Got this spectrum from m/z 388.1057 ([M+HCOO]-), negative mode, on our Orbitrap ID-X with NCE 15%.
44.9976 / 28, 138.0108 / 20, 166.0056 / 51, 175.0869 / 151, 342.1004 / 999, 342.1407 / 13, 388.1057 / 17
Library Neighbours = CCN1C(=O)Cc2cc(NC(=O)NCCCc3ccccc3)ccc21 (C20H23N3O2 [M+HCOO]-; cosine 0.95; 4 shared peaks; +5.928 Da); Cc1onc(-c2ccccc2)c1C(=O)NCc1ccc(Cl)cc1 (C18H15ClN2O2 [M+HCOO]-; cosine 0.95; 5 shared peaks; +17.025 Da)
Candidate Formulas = C15H18FNO7 (+2.2 ppm), C18H18ClN3O2 (-3.7 ppm), C9H19F2N7OS2 (+4.2 ppm); 36 CHNOPSFCl formulas within 5 ppm
Formula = C18H18ClN3O2
Neutral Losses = CH2O2 (formic acid from the adduct) to 342.1004
Smiles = CN1C(=O)CCc2cc(NC(=O)NCc3ccc(Cl)cc3)ccc21
